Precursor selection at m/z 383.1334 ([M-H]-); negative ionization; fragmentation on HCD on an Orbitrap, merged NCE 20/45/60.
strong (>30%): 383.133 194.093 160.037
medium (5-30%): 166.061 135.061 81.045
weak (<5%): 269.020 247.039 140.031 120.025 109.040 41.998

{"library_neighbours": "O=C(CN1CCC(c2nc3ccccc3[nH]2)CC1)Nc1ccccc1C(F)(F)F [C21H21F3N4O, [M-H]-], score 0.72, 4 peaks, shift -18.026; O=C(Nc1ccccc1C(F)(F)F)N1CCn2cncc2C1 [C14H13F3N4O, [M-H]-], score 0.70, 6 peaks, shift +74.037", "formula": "C17H19F3N4O3", "fragments": "194.093 C9H12N3O2-, 166.061 C7H8N3O2-, 160.037 C7H5F3N-", "groups": "amide; imide; tertiary amine; urea; benzene ring; piperidine; trifluoromethyl", "smiles": "CN1C(=O)NC2(CCN(CC(=O)Nc3ccccc3C(F)(F)F)CC2)C1=O"}
